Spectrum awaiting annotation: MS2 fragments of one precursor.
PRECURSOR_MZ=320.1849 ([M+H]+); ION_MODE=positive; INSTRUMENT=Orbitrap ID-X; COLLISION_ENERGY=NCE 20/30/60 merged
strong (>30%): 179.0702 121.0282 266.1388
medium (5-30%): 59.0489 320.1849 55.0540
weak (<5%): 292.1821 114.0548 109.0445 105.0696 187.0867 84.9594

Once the [M+H]+ adduct is accounted for, M = 320.1849 - 1.0073 = 319.1776 Da.
Q: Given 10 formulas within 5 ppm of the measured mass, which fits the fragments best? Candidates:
C16H27F2NOS -1.6 ppm, 71%
C18H25NO4 -2.3 ppm, 96%
C11H25N7O2S -4.5 ppm, 71%
C18H25NO4 was retained as the molecular formula: -2.3 ppm, RDBE 7, best fragment agreement.
Reading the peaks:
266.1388 C14H20NO4+, loss of C4H6
179.0702 C10H11O3+, loss of C8H15NO
121.0282 C7H5O2+, loss of C11H21NO2
59.0489 C3H7O+, loss of C15H19NO3
55.0540 C4H7+, loss of C14H19NO4
The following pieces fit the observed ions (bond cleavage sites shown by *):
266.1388 *OC1CCN(C(=O)c2ccc(OCCOC)cc2)C1
179.0702 *C(=O)c1ccc(OCCOC)cc1
121.0282 *Oc1ccc(C(*)=O)cc1
59.0489 *CCOC
Taken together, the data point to COCCOc1ccc(C(=O)N2CCC(OCC3CC3)C2)cc1 (C18H25NO4).
